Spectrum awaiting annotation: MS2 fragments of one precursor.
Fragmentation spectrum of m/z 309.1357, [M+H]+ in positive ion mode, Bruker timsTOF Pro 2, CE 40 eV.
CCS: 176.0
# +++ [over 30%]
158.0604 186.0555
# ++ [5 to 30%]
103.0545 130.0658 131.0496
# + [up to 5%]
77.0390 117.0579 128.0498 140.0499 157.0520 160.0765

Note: [M+H]+ assumed; M = 309.1357 - 1.0073 = 308.1284 Da.
Mass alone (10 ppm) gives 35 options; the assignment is C17H16N4O2, error +3.6 ppm, RDBE 12.
Sub-formulas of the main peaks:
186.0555 C11H8NO2+, loss of C6H9N3
158.0604 C10H8NO+, loss of C7H9N3O
130.0658 C9H8N+, loss of C8H9N3O2
Observed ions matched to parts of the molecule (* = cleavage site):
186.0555 *C(=O)c1ccc(-c2ccco2)nc1C
158.0604 *c1ccc(-c2ccco2)nc1C
Taken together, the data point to 6-(furan-2-yl)-2-methyl-N-[(2-methylpyrimidin-4-yl)methyl]pyridine-3-carboxamide (C17H16N4O2; Cc1nccc(CNC(=O)c2ccc(-c3ccco3)nc2C)n1).
